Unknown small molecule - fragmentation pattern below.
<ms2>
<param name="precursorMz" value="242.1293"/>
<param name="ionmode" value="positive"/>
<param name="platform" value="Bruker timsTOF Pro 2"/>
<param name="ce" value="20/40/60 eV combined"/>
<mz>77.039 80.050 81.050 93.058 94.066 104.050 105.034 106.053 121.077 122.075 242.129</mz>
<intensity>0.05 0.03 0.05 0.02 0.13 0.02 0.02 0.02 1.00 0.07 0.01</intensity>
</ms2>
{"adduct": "[M+H]+", "formula": "C14H15N3O", "rdbe": "9", "groups": "amide, benzene ring, pyrazole", "smiles": "O=C(NC1CCCc2cn[nH]c21)c1ccccc1"}
